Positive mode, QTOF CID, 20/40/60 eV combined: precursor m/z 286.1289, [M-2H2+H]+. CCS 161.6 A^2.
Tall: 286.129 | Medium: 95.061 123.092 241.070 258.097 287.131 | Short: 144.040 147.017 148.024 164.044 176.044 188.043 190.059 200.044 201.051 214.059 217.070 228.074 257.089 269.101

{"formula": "C14H19N5O2", "groups": "amide, pyrazole", "smiles": "Cn1nc(C2CCCOC2)cc1NC(=O)Cn1cccn1", "name": "N-[1-methyl-3-(oxan-3-yl)-1H-pyrazol-5-yl]-2-(1H-pyrazol-1-yl)acetamide"}
